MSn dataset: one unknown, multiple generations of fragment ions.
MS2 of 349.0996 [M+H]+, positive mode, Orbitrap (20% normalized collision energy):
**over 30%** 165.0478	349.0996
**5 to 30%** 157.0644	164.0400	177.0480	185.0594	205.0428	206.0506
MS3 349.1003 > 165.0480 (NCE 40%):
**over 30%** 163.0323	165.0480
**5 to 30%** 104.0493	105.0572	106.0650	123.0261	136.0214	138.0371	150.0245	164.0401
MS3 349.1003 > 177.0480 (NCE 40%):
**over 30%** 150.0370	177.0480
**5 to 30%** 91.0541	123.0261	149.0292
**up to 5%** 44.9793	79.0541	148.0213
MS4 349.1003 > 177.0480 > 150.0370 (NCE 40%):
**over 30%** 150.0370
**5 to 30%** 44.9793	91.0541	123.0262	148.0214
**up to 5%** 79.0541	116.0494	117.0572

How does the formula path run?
C20H17N2O2S+ -(C12H8O2)-> C8H9N2S+
C20H17N2O2S+ -(C11H8O2)-> C9H9N2S+ -(CHN)-> C8H8NS+
{"formula": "C20H16N2O2S", "smiles": "Cc1ccc2nc(NC(=O)COc3cccc4ccccc34)sc2c1"}
